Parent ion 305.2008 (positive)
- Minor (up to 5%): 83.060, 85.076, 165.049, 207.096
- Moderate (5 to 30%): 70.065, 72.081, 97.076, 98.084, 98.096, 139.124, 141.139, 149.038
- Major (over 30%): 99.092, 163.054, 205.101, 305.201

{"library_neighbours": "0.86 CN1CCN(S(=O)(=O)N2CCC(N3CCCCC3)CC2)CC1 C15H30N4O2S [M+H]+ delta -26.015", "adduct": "[M+H]+", "neutral_mass": "304.1933", "formula": "C13H28N4O2S", "precursor_ion": "C13H29N4O2S+", "groups": "tertiary amine; sulfonamide; piperazine", "smiles": "CC(C)CN1CCN(S(=O)(=O)N2CCN(C)CC2)CC1", "instrument": "Bruker timsTOF Pro 2", "collision_energy": "stepped 20/40/60 eV", "ccs": "170.1"}
